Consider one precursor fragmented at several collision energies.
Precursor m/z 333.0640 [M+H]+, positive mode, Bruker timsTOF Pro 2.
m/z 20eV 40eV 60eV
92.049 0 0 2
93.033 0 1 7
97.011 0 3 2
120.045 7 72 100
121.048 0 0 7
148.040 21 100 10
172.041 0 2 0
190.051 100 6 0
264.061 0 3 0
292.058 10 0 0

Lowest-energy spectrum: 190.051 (C10H8NO3+) on top. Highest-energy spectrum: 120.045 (C7H6NO+) on top.
Q: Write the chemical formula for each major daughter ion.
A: 190.051 C10H8NO3+; 148.040 C8H6NO2+; 120.045 C7H6NO+
Q: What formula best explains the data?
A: C16H13ClN2O4
Q: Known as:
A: N-(3-chloro-4-hydroxyphenyl)-2-(3-oxo-3,4-dihydro-2H-1,4-benzoxazin-2-yl)acetamide
Q: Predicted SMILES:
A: c12ccccc1OC(CC(=O)Nc1ccc(O)c(Cl)c1)C(=O)N2
